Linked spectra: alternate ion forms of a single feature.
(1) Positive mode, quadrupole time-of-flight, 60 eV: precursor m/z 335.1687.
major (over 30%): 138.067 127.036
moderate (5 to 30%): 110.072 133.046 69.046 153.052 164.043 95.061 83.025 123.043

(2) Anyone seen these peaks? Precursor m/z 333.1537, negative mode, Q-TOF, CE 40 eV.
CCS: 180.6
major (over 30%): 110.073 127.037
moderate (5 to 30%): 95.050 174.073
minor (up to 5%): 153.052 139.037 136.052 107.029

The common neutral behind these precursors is 334.1614 from 335.1687 as [M+H]+, 334.1610 from 333.1537 as [M-H]-.
Which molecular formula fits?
C17H20F2N4O
Exercise: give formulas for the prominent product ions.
from the [M-H]- precursor, 174.073 C11H9FN-; 153.052 C9H7F2-; 127.037 C7H5F2-; 110.073 C5H8N3-; 95.050 C6H7O-
Annotated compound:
3-(3,4-difluorophenyl)-N-(1,4-dimethyl-1H-pyrazol-3-yl)piperidine-1-carboxamide
Can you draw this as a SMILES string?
Cc1cn(C)nc1NC(=O)N1CCCC(c2ccc(F)c(F)c2)C1
